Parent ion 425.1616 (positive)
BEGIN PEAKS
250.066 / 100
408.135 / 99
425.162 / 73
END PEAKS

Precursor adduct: [M+H]+. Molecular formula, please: C22H21FN4O4. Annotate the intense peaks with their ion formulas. 408.135 C22H19FN3O4+. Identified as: EiM08-22274. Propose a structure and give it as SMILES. NC(=O)NCCCC(NC(=O)c1cc(-c2ccc(F)cc2)nc2ccccc12)C(=O)O. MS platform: Orbitrap ID-X. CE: NCE 20%.
